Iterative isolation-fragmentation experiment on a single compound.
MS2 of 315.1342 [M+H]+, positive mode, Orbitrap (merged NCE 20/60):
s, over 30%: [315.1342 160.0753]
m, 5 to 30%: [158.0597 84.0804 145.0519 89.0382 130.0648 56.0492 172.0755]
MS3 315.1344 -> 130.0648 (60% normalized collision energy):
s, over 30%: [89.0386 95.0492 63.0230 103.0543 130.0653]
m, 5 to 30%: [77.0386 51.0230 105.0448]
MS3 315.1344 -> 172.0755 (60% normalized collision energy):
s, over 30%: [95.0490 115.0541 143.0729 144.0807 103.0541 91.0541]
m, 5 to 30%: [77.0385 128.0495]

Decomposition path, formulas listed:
C17H19N2O4+ -(C8H11NO4)-> C9H8N+
Question: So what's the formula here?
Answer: C17H18N2O4
Question: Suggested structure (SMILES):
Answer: Cn1c(C(=O)N2CCCC(C(=O)O)C2)cc(=O)c2ccccc21
